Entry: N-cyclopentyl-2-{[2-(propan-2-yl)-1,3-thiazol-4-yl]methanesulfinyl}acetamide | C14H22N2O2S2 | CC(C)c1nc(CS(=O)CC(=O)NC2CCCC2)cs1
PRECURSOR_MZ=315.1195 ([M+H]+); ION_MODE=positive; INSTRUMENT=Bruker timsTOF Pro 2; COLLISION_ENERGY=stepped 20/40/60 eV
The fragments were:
strong (>30%): 140.0537 [C7H10NS+] 141.0610 [C7H11NS+] 297.1095 [C14H21N2OS2+]
medium (5-30%): 70.9954 126.0381 [C6H8NS+] 142.0565 158.0644 [C7H12NOS+] 299.1054
weak (<5%): 70.0654 [C4H8N+] 90.0013 [C2H4NOS+] 315.1198 [C14H23N2O2S2+]
